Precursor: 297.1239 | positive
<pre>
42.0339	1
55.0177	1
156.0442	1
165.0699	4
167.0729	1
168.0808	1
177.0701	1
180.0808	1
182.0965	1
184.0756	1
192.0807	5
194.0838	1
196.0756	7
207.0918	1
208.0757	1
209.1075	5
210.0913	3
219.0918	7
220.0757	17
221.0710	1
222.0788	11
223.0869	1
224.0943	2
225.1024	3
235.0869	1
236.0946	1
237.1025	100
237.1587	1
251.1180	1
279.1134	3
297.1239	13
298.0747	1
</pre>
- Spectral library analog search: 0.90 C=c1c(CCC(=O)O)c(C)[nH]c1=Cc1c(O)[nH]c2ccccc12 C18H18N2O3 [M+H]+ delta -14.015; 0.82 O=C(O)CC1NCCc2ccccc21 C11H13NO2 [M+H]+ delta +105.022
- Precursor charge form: [M+H]+
- Formula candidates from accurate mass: C12H19F3N2OS (-1.3 ppm), C17H16N2O3 (+1.8 ppm), C14H17FN2O4 (-2.1 ppm), C14H20ClF3O (+3.9 ppm); 17 CHNOPSFCl formulas within 5 ppm
- Deduce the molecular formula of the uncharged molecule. C17H16N2O3
- Peak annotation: 237.1025 C15H13N2O+; 222.0788 C14H10N2O+; 220.0757 C15H10NO+; 219.0918 C15H11N2+; 209.1075 C14H13N2+
- Which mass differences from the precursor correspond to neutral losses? C2H4O2 (acetic acid) to 237.1025
- Chemical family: Indolines
- What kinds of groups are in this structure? carboxylic acid; lactam; benzene ring
- Propose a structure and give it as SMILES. Cc1c[nH]c(C=C2C(=O)Nc3ccccc32)c1CCC(=O)O
- Instrument: Orbitrap ID-X
- Which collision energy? NCE 20/30/60 merged
